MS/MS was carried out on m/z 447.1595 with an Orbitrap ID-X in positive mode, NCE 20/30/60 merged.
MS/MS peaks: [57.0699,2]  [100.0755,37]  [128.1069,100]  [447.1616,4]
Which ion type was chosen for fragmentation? [M+H]+. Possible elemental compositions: C22H24ClFN4O3 (+0.3 ppm), C17H29F2O9P (+1.1 ppm), C12H24F6N6O3S (-2.8 ppm); 128 CHNOPSFCl formulas within 5 ppm. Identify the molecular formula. C22H24ClFN4O3. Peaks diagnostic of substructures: 100.0755 = methylene-morpholinium. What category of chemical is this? Diazanaphthalenes / Benzodiazines. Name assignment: Gefitinib. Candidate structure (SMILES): c1(OC)cc2ncnc(Nc3ccc(F)c(Cl)c3)c2cc1OCCCN1CCOCC1.
